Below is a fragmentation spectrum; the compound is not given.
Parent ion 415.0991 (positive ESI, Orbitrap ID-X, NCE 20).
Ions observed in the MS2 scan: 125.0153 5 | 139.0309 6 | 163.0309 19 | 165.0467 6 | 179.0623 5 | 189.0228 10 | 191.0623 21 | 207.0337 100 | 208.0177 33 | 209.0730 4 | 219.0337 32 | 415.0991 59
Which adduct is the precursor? [M+H]+
Best-fit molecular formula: C20H19ClN4O2S
Compound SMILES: s1cc(C(=O)NCC2(c3cccc(Cl)c3)CCOCC2)nc1-c1cnccn1
